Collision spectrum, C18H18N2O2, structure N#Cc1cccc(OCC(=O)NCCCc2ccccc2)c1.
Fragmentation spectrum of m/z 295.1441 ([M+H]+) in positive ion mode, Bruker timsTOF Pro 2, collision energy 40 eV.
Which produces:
strong (>30%): 91.0547 102.0343
medium (5-30%): 117.0704 132.0449 105.0702 104.0501 73.0526 77.0385
CCS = 171.8
